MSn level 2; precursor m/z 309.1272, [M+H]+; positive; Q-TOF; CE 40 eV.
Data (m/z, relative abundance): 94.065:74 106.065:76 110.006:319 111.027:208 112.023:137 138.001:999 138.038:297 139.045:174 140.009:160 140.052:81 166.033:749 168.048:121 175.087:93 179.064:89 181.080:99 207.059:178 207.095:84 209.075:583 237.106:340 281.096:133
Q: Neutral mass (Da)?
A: 308.1195
Q: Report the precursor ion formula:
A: C15H21N2O3S+
Q: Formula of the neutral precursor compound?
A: C15H20N2O3S
Q: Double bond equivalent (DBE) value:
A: 7
Q: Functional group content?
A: ester; amide; thioether; pyridine; pyrrolidine
Q: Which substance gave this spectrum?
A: ethyl (2R)-1-[2-(ethylsulfanyl)pyridine-4-carbonyl]pyrrolidine-2-carboxylate
Q: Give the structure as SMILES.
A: CCOC(=O)C1CCCN1C(=O)c1ccnc(SCC)c1
